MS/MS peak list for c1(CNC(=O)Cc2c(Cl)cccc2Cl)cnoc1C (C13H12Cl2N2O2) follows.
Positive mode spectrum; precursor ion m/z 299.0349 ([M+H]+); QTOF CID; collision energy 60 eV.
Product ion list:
158.9766[100%],
123.0003[27%],
89.0393[14%],
124.0078[13%],
98.9999[7%],
125.0152[5%],
132.9613[4%]
Collision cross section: 165.2
